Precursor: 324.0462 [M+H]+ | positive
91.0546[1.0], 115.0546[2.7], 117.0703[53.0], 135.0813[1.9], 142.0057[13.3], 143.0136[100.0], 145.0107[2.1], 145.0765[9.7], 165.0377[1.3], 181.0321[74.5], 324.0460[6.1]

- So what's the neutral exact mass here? 323.0383
- Formula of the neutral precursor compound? C15H14ClNO3S
- what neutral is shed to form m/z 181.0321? C6H6ClNO
- Structure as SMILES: O=S(=O)(Nc1c(O)cccc1Cl)c1ccc2c(c1)CCC2
- Instrument: Bruker timsTOF Pro 2
- Collision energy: 20 eV
- Collision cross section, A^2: 174.1
